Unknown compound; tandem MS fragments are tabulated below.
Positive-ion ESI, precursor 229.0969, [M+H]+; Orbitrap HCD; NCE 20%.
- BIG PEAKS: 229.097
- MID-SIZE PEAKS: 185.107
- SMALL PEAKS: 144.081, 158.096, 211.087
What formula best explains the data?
C13H12N2O2
Functional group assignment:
carboxylic acid; benzene ring; pyrazole
Annotated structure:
c1(C(=O)O)cnn(-c2ccccc2)c1C1CC1
